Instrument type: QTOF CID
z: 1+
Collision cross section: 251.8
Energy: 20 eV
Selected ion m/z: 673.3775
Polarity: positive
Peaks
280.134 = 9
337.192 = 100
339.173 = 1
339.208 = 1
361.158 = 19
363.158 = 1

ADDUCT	[2M+H]+
FORMULA	C21H24N2O2
RDBE	11
SMILES	Cc1ccc(CCC(=O)Nc2ccc(C(=O)NC3CC3)cc2)c(C)c1
